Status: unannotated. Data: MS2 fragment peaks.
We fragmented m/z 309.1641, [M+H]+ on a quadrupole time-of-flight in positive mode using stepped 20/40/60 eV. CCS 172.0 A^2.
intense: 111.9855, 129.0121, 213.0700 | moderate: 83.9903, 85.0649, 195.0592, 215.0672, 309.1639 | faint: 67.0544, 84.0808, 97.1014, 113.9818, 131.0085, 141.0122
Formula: C16H24N2O2S
Smiles: CC1CCC(N(CC2CCCO2)C(=O)c2cscn2)CC1
Name: N-(4-methylcyclohexyl)-N-[(oxolan-2-yl)methyl]-1,3-thiazole-4-carboxamide
